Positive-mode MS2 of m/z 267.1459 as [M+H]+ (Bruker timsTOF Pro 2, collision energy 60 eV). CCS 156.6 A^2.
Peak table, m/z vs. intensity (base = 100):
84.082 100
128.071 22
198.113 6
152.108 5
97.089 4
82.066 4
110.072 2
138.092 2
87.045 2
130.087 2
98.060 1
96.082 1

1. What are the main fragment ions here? 198.113 C10H16NO3+; 152.108 C9H14NO+; 128.071 C6H10NO2+; 97.089 C6H11N+; 84.082 C5H10N+
2. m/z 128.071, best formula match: C6H10NO2+
3. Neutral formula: C12H18N4O3
4. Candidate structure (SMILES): C(CCn1cncn1)C(=O)N1CCCCC1C(=O)O
